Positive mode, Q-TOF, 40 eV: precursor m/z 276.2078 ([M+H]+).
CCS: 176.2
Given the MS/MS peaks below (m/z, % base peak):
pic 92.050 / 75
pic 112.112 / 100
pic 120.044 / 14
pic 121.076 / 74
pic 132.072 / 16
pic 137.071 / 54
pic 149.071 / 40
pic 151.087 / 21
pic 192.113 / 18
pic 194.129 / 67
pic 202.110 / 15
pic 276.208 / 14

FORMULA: C16H25N3O
SMILES: CC(N(C)C(=O)c1ccc(CN(C)C)nc1)C1(C)CC1
